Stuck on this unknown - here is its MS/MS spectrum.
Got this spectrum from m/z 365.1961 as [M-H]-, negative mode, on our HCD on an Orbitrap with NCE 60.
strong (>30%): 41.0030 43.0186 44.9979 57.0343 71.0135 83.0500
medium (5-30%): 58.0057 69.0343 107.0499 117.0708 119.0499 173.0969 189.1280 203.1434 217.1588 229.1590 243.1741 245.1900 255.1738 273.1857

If [M-H]- is correct, the neutral compound is 365.1961 + 1.0073 = 366.2034 Da.
21 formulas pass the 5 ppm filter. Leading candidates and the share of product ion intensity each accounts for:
C21H31FO2S +1.4 ppm, 100%
C13H27FN6O5 +1.9 ppm, 87%
C20H30O6 -2.4 ppm, 100%
C11H24F2N10O2 -4.9 ppm, 100%
C16H26N6O4 +5.0 ppm, 97%
Parsimony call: C20H30O6 (-2.4 ppm, RDBE 6) beats C21H31FO2S, which covers the fragments equally but needs more heteroatom kinds.
Proposed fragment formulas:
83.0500 C5H7O-, loss of C15H22O5
71.0135 C3H3O2-, loss of C17H26O4
69.0343 C4H5O-, loss of C16H24O5
57.0343 C3H5O-, loss of C17H24O5
44.9979 CHO2-, loss of C19H28O4
43.0186 C2H3O-, loss of C18H26O5
41.0030 C2HO-, loss of C18H28O5
These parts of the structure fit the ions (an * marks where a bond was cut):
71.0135 *C(O)C1(*)CO1
Annotated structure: challenge-230 (C20H30O6), C1C(O)C(O)C2(CO2)C2(C)CCC(C)C(C)(CCC3=CC(O)OC3=O)C12
So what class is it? Dihydrofurans / Furanones
